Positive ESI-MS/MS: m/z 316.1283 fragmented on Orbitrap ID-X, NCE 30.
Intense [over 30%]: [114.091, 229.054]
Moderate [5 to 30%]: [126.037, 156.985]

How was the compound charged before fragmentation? [M+H]+. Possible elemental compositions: C13H21ClF3NO2 (-0.8 ppm), C7H16F3N9S (+2.8 ppm), C16H23ClFNS (-4.3 ppm), C9H22N3O7P (+4.7 ppm), C14H16F3N3O2 (+5.0 ppm); 21 CHNOPSFCl formulas within 5 ppm. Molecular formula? C14H16F3N3O2. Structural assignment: O=C(CNC(=O)c1cccc(C(F)(F)F)c1)NC1CCNC1.
